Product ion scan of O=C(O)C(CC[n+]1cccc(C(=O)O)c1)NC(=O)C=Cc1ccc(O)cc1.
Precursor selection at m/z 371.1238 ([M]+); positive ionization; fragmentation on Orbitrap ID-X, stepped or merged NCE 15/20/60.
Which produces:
      M/Z intensity
-------------------
   91.054         3
  118.065         2
  119.049        14
  146.060         5
  147.044        55
  172.076        14
  202.087        15
  248.092       100
  371.124        14
